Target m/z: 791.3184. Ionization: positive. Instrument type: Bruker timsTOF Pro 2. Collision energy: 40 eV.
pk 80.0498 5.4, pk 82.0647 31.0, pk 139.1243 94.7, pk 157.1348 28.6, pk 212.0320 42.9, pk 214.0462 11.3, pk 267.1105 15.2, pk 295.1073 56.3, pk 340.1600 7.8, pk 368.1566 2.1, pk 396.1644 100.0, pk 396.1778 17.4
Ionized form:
[2M+H]+
Elemental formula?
C18H20F3N5O2
Main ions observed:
396.1644 C18H21F3N5O2+; 157.1348 C8H17N2O+; 139.1243 C8H15N2+; 82.0647 C5H8N+; 80.0498 C5H6N+
How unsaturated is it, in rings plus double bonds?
10
Identify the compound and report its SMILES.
CC(=O)N(C)C1CCN(C(=O)c2cn(-c3ccccc3C(F)(F)F)nn2)CC1
